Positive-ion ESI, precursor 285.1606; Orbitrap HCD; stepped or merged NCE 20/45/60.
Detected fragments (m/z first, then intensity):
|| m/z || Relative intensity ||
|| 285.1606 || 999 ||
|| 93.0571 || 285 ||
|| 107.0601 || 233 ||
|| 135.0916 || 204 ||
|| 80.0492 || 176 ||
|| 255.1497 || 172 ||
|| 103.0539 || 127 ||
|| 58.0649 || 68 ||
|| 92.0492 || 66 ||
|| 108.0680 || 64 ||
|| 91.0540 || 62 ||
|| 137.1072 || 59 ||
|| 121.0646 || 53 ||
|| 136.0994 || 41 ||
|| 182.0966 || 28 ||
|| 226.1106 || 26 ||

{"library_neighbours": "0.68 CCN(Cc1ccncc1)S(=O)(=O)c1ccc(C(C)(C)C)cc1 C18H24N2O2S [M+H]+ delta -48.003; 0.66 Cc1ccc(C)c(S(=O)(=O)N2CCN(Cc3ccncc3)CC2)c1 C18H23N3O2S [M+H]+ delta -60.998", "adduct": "[M+H]+", "neutral_mass": "284.1525", "candidate_formulas": "C11H26Cl2N4 (-0.5 ppm), C14H21FN2O3 (-1.0 ppm), C15H25O3P (-2.8 ppm), C17H20N2O2 (+3.0 ppm); 11 CHNOPSFCl formulas within 5 ppm", "formula": "C17H20N2O2", "precursor_ion": "C17H21N2O2+", "fragments": "135.0916 C8H11N2+; 107.0601 C6H7N2+; 93.0571 C6H7N+", "rdbe": "9", "class": "Benzenoids > Benzene and substituted derivatives > Phenylacetamides", "name": "tropicamide", "smiles": "C(=O)(C(CO)c1ccccc1)N(CC)Cc1ccncc1"}
